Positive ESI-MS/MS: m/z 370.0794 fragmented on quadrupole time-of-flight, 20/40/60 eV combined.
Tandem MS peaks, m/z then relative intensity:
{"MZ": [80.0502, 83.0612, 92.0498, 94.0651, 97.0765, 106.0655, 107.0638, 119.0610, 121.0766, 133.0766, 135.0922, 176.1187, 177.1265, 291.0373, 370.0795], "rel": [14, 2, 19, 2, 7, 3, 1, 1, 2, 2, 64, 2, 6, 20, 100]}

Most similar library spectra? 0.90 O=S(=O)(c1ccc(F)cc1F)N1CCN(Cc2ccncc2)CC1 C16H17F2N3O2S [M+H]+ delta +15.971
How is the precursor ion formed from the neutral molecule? [M+H]+
Give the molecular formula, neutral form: C16H17ClFN3O2S
Q: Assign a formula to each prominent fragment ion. 291.0373 C11H13ClFN2O2S+; 135.0922 C8H11N2+; 106.0655 C7H8N+; 97.0765 C5H9N2+; 92.0498 C6H6N+
Output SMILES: O=S(=O)(c1cccc(Cl)c1F)N1CCN(Cc2ccncc2)CC1
